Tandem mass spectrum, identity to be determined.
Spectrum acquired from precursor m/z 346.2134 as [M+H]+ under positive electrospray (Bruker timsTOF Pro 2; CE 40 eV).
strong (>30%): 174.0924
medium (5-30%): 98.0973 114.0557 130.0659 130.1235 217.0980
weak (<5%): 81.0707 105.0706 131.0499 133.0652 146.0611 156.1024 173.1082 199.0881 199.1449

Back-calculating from [M+H]+, 346.2134 - 1.0073 yields a neutral mass of 345.2061 Da.
With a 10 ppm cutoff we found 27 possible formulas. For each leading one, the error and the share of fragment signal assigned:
C10H29FN7O3P +2.2 ppm, 71%
C19H27N3O3 +2.6 ppm, 98%
C9H25F2N9O3 +3.7 ppm, 83%
C14H28ClN7O +5.0 ppm, 27%
C24H27NO -9.1 ppm, 76%
Best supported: C19H27N3O3, mass error +2.6 ppm, RDBE 8.
What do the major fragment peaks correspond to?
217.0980 C12H13N2O2+, loss of C7H15NO
174.0924 C11H12NO+, loss of C8H16N2O2
173.1082 C11H13N2+, loss of C8H15NO3
146.0611 C9H8NO+, loss of C10H20N2O2
131.0499 C9H7O+, loss of C10H21N3O2
130.1235 C7H16NO+, loss of C12H12N2O2
130.0659 C9H8N+, loss of C10H20N2O3
114.0557 C5H8NO2+, loss of C14H20N2O
98.0973 C6H12N+, loss of C13H16N2O3
We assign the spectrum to 4-methoxy-2-methyl-N-[2-(1-oxo-1,2,3,4-tetrahydroisoquinolin-2-yl)ethyl]piperidine-1-carboxamide, formula C19H27N3O3, SMILES COC1CCN(C(=O)NCCN2CCc3ccccc3C2=O)C(C)C1.
